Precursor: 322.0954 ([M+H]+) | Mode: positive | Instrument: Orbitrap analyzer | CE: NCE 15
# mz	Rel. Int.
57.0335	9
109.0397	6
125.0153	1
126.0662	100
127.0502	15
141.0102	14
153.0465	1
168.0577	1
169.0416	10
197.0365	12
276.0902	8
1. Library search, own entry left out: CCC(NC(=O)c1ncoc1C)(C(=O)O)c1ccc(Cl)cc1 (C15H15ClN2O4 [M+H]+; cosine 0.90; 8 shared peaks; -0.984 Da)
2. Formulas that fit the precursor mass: C15H16ClN3O3 (+0.3 ppm), C13H18ClF2N3S (+1.0 ppm), C11H17F2N5S2 (-3.8 ppm); 31 CHNOPSFCl formulas within 5 ppm
3. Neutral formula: C15H16ClN3O3
4. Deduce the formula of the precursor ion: C15H17ClN3O3+
5. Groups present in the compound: carboxylic acid; amide; benzene ring; pyrazole; aryl chloride
6. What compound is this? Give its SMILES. CCC(NC(=O)c1cc(C)[nH]n1)(C(=O)O)c1ccc(Cl)cc1
